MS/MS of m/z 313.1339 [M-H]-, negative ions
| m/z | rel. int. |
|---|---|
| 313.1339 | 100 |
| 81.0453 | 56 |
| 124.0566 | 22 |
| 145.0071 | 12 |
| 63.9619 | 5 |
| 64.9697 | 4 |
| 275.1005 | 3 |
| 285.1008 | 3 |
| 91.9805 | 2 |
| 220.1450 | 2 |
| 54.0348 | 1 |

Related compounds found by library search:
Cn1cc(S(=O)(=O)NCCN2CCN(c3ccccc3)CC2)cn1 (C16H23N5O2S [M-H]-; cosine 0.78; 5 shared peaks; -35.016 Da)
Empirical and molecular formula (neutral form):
C13H22N4O3S
What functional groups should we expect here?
tertiary amine; sulfonamide; morpholine; pyrazole
Which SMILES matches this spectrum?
C(NS(=O)(=O)c1cnn(C)c1)C1(N2CCOCC2)CCC1
Which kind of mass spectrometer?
Orbitrap ID-X, MSn scans merged into one pseudo-MS2
Collision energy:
NCE 20/40/45/60 merged
